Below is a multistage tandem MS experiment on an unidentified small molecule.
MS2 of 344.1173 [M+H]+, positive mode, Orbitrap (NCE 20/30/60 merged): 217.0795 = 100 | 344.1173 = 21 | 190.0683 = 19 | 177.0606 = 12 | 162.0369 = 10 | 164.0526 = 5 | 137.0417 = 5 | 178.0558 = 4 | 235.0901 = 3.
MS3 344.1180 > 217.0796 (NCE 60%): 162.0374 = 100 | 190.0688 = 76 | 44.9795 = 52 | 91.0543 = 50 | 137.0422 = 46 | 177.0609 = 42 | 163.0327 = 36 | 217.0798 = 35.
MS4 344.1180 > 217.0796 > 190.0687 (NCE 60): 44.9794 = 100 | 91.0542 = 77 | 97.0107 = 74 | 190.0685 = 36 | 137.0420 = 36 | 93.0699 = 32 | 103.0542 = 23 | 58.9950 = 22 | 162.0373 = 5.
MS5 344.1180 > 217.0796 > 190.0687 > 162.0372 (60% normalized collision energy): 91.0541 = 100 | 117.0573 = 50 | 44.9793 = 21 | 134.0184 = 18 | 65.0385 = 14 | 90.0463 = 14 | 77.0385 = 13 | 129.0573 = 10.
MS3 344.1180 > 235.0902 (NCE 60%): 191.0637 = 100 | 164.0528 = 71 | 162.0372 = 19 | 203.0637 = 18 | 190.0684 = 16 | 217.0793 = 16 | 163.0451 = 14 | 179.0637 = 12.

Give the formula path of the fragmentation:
C16H18N5O2S+ -(C4H5N3O2)-> C12H13N2S+ -(CHN)-> C11H12NS+ -(C2H4)-> C9H8NS+
C16H18N5O2S+ -(C4H3N3O)-> C12H15N2OS+
Q: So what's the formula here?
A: C16H17N5O2S
Q: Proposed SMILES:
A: Cc1ccc(C)c2sc(N3CC(OC(=O)c4cn(C)nn4)C3)nc12
